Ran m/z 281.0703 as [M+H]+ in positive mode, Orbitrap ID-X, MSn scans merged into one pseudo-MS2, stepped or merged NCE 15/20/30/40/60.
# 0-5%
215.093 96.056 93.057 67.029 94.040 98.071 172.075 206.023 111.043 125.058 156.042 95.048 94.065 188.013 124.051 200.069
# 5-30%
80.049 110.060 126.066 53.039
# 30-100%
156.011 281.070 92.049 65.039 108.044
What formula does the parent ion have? C11H13N4O3S+
What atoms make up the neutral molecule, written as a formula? C11H12N4O3S
double_bond_equivalents: 8
What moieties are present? methoxy; aniline nitrogen; sulfonamide; benzene ring
Q: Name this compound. Sulfalene
Can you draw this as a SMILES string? COc1nccnc1NS(=O)(=O)c1ccc(N)cc1
